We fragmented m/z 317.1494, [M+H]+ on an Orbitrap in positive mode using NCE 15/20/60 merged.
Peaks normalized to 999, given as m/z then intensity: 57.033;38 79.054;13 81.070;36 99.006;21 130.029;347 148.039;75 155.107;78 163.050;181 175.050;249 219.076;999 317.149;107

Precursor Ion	C17H21N2O4+
Formula	C17H20N2O4
Rdbe	9
Groups	benzene ring
Smiles	O=c1[nH]n(CC2COC3(CCCCC3)O2)c(=O)c2ccccc12
